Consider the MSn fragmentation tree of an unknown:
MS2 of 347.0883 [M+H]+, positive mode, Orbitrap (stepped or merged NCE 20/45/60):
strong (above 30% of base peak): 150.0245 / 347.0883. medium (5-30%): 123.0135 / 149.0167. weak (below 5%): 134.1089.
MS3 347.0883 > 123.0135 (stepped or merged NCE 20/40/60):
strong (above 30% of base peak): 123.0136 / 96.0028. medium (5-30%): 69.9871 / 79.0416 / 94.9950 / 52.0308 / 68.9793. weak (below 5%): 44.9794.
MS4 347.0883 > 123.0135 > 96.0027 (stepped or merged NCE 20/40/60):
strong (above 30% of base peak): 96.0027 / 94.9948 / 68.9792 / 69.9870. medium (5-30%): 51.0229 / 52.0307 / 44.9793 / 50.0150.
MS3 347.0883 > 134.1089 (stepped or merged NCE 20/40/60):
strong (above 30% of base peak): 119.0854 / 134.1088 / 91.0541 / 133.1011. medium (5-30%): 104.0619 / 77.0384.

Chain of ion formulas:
C17H19N2O2S2+ -(C7H5N2O2S2)-> C10H14+
Q: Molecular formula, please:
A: C17H18N2O2S2
Q: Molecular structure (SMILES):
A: Cc1cc(C)c(C)c(S(=O)(=O)Nc2ccc3ncsc3c2)c1C
